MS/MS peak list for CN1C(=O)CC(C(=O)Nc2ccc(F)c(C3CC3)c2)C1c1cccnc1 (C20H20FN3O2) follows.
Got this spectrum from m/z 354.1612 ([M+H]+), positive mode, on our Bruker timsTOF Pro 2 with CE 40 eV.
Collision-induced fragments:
354.1625 32
323.1217 5
297.1407 3
241.1141 13
206.0981 6
203.0818 8
178.0676 7
177.1031 26
175.0871 24
152.0876 3
150.0721 19
147.0924 4
146.0608 29
144.0452 3
132.0817 3
121.0769 100
120.0814 7
118.0658 39
98.0609 13
80.0506 35
CCS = 198.9
